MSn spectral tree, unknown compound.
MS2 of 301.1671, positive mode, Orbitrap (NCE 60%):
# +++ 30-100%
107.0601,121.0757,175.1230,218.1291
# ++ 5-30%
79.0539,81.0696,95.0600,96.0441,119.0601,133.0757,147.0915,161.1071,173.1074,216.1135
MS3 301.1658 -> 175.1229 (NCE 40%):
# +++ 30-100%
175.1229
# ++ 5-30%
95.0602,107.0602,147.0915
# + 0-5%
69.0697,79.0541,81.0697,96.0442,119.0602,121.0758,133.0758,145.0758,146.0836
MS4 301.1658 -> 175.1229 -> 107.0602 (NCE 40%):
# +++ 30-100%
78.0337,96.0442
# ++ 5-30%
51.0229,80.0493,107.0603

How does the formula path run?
C16H21N4O2+ -(C5H6N2O2)-> C11H15N2+ -(C5H8)-> C6H7N2+
- Precursor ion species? [M+H]+
- what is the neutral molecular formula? C16H20N4O2
- Identify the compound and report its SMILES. Cc1cc(C(=O)NCC2CCN(c3ccccn3)CC2)no1
